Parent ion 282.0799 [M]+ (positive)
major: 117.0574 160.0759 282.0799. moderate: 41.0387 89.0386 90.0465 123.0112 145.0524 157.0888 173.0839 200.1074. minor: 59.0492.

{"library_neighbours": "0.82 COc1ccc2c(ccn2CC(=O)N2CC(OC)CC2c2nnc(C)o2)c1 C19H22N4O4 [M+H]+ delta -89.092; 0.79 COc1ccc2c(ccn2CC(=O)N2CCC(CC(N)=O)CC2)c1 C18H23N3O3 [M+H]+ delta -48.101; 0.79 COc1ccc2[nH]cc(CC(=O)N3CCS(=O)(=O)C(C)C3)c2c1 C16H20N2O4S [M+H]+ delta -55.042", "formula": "C13H16NO4S+", "precursor_ion": "C13H16NO4S+", "fragments": "200.1074 C13H14NO+; 160.0759 C10H10NO+; 157.0888 C11H11N+; 145.0524 C9H7NO+; 117.0574 C8H7N+", "smiles": "COc1ccc2c(ccc[n+]2CCCS(=O)(=O)O)c1", "instrument": "Orbitrap ID-X, MSn scans merged into one pseudo-MS2", "collision_energy": "NCE 20/40/45/60 merged"}
